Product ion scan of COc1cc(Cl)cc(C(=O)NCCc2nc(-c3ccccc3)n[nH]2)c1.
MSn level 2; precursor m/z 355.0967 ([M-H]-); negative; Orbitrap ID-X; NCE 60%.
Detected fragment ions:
strong (>30%): 158.0726 [C9H8N3-]
medium (5-30%): 41.9983 [CNO-] 170.0728 [C10H8N3-]
weak (<5%): 115.0426 [C8H5N-] 157.0649 130.0664 [C9H8N-]
